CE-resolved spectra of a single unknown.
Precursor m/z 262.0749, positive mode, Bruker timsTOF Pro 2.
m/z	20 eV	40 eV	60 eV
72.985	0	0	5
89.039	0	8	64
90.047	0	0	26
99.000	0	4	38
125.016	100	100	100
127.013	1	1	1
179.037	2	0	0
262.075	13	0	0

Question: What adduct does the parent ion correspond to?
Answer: [M+H]+
Question: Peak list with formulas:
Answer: 125.016 C7H6Cl+, 90.047 C7H6+, 89.039 C7H5+
Question: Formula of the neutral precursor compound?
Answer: C13H12ClN3O
Question: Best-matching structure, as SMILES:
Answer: CCc1nc(C#N)c(NCc2ccccc2Cl)o1
Question: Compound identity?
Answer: 5-{[(2-chlorophenyl)methyl]amino}-2-ethyl-1,3-oxazole-4-carbonitrile
